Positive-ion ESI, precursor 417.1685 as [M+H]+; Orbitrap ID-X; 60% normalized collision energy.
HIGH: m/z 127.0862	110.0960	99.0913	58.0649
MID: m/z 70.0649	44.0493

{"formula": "C21H25ClN4O3", "smiles": "N(C(=O)Cc1coc(-c2ccc(Cl)cc2)n1)C1CCN(C2CCN(C)C2=O)CC1"}
